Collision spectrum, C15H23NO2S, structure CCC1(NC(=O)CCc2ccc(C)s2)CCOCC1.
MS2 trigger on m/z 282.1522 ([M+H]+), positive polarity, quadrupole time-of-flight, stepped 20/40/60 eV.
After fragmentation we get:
strong (>30%): 111.027 [C6H7S+]
medium (5-30%): 153.038 [C8H9OS+] 170.064 [C8H12NOS+]
weak (<5%): 77.039 [C6H5+] 95.086 [C7H11+] 113.097 [C7H13O+]
